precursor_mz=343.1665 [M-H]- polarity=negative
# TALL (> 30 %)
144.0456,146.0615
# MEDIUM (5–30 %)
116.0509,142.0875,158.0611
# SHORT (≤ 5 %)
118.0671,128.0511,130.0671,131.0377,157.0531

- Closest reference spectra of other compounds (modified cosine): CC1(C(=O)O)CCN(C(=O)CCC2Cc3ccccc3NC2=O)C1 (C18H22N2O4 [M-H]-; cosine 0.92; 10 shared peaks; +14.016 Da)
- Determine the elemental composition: C19H24N2O4
- Proposed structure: O=C(O)CC1CCCN(C(=O)CCC2Cc3ccccc3NC2=O)C1
- Name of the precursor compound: 2-{1-[3-(2-oxo-1,2,3,4-tetrahydroquinolin-3-yl)propanoyl]piperidin-3-yl}acetic acid
- Instrument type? Bruker timsTOF Pro 2
- Which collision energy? 60 eV
- CCS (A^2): 179.6
